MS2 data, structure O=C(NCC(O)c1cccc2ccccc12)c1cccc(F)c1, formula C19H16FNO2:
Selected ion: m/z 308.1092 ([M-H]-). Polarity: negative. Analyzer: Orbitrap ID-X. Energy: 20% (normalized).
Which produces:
95.0297 <66> C6H4F-; 138.0354 <48>; 152.0509 <246>; 157.0651 <128> C11H9O-; 169.0650 <40> C12H9O-; 180.0457 <921>; 308.1081 <999> C19H15FNO2-
